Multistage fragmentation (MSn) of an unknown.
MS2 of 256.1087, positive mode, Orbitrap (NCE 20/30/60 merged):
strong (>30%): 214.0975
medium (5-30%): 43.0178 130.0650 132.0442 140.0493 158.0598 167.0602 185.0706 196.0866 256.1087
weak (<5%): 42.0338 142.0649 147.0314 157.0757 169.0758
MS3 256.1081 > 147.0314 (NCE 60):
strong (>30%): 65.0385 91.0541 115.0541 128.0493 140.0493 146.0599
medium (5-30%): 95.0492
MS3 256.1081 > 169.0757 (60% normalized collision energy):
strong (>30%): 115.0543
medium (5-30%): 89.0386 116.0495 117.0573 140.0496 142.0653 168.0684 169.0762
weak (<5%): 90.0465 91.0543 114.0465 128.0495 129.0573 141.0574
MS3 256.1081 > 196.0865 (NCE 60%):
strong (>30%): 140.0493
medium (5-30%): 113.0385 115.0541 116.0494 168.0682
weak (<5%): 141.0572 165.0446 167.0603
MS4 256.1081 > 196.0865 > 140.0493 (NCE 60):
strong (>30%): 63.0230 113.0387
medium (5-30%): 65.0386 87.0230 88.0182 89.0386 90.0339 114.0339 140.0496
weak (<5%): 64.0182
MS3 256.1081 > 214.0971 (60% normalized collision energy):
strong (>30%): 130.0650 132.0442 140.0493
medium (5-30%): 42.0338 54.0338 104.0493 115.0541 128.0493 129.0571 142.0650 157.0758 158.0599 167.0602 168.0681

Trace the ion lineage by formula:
C14H14N3O2+ -(C6H9N2)-> C8H5NO2+
C14H14N3O2+ -(C3H5NO2)-> C11H9N2+
C14H14N3O2+ -(C2H4O2)-> C12H10N3+ -(C2H4N2)-> C10H6N+
C14H14N3O2+ -(C2H2O)-> C12H12N3O+
Adduct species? [M+H]+. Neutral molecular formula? C14H13N3O2. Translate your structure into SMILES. CC(=O)N1CC(C#N)C2(C1)C(=O)Nc1ccccc12.
